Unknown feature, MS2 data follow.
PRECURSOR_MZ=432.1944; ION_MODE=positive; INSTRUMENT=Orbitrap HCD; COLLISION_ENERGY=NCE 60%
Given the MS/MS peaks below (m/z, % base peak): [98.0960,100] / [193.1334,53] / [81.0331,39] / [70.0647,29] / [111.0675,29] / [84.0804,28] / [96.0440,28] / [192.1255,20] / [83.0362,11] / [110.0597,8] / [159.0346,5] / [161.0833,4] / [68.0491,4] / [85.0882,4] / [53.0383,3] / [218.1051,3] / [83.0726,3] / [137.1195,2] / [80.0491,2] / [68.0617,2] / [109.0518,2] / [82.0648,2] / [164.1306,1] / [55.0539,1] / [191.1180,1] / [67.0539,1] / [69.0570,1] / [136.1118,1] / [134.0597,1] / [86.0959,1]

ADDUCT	[M+H]+
PRECURSOR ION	C22H30N3O4S+
FORMULA	C22H29N3O4S
RDBE	10
GROUPS	amide; tertiary amine; pyridine; piperidine; furan
SMILES	O=C(C[S+]([O-])Cc1ccco1)NCC=CCOc1cc(CN2CCCCC2)ccn1
NAME	lafutidine
